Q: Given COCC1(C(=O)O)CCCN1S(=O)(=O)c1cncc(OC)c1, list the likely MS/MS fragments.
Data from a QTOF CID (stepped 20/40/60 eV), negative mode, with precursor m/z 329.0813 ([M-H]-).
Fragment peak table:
strong (>30%): 93.0211 108.0449 [C6H6NO-] 172.0073 [C6H6NO3S-]
medium (5-30%): 159.0925 189.1034 253.0651 [C11H13N2O3S-] 329.0815 [C13H17N2O6S-]
CCS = 166.6
